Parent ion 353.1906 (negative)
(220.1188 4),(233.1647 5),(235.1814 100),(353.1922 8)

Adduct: [M-H]-. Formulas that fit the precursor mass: C18H30N2O3S (+0.5 ppm), C16H35O4PS (-4.2 ppm), C14H30N2O8 (-6.6 ppm); 43 CHNOPSFCl formulas within 10 ppm. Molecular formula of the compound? C18H30N2O3S. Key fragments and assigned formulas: 235.1814 C14H23N2O-; 233.1647 C14H21N2O-. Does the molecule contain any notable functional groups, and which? amide, sulfone, tertiary amine. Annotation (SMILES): CN(CC(=O)NCC12CC3CC(CC(C3)C1)C2)C1CCS(=O)(=O)C1. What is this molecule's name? N-[(adamantan-1-yl)methyl]-2-[(1,1-dioxo-1lambda6-thiolan-3-yl)(methyl)amino]acetamide. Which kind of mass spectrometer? Bruker timsTOF Pro 2. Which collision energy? 20/40/60 eV combined. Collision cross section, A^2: 189.7.
